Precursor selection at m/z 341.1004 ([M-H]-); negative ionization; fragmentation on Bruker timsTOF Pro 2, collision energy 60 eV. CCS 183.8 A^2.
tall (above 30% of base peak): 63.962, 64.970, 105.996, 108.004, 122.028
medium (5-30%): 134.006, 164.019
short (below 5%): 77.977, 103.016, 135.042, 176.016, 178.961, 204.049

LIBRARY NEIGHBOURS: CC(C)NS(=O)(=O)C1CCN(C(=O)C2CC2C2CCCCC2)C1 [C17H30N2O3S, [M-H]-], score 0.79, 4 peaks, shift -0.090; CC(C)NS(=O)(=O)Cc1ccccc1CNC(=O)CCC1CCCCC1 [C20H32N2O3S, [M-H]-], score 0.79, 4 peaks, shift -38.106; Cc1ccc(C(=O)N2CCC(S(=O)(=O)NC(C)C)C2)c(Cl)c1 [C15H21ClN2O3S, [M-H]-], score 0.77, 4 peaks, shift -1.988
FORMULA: C15H22N2O3S2
FRAGMENTS: 164.019 C8H6NOS-, 134.006 C7H4NS-, 122.028 C3H8NO2S-, 108.004 C6H4S-, 105.996 C2H4NO2S-, 77.977 CH2O2S-, 64.970 HO2S-, 63.962 O2S-
SMILES: c1cc(C(=O)N2CCC(S(=O)(=O)NC(C)C)C2)ccc1SC
NAME: 1-[4-(methylsulfanyl)benzoyl]-N-(propan-2-yl)pyrrolidine-3-sulfonamide
